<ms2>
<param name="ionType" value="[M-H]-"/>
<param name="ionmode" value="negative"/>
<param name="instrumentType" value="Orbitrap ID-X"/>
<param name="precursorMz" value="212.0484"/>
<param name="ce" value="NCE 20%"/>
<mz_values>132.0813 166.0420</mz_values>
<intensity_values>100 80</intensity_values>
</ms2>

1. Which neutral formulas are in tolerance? C10H12ClNO2 (+0.1 ppm), C5H9F2N3O4 (-2.0 ppm), C8H8FN3O3 (+3.3 ppm), C6H10F3N3S (+4.3 ppm), C6H13FNO4P (-4.4 ppm); 7 CHNOPSFCl formulas within 5 ppm
2. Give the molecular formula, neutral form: C10H12ClNO2
3. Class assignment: Organic acids and derivatives / Carboxylic acids and derivatives
4. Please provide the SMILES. CCC(N)(C(=O)O)c1cccc(Cl)c1
5. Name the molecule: 2-amino-2-(3-chlorophenyl)butanoic acid
